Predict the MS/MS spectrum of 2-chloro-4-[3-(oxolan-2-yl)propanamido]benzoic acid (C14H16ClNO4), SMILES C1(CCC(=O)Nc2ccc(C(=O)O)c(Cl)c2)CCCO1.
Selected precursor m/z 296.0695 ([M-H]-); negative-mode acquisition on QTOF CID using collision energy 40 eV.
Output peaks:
tall (30-100%): 117.0213 126.0111 [C6H5ClN-] | medium (5-30%): 90.0343 [C6H4N-] 124.0512 125.0602 [C7H9O2-] 134.0246 [C7H4NO2-] 151.9920 [C7H3ClNO-] 170.0021 [C7H5ClNO2-] 216.1023 [C13H14NO2-] 222.0703 [C12H13ClNO-] 252.0787 [C13H15ClNO2-] | short (0-5%): 131.0377 [C8H5NO-]
Collision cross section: 193.1
